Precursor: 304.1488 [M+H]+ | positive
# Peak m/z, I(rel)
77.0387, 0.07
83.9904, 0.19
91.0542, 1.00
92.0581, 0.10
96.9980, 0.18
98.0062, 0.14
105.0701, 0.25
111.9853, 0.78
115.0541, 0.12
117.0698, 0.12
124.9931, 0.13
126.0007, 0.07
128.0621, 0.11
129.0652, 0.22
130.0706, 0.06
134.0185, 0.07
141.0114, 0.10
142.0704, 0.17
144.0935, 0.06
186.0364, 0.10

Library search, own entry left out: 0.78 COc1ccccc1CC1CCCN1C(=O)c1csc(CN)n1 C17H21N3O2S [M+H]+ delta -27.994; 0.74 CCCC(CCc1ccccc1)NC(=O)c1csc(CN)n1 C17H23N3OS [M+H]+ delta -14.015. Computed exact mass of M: 303.1405. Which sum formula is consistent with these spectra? C16H21N3OS. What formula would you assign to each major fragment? 111.9853 C4H2NOS+, 98.0062 C4H4NS+, 96.9980 C4H3NS+, 91.0542 C7H7+, 83.9904 C3H2NS+. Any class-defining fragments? 91.0542 = benzyl/tropylium, 77.0387 = phenyl. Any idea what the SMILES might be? CC(C)(CNC(=O)c1csc(CN)n1)Cc1ccccc1. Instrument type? Bruker timsTOF Pro 2. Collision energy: 60 eV. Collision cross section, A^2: 170.7.
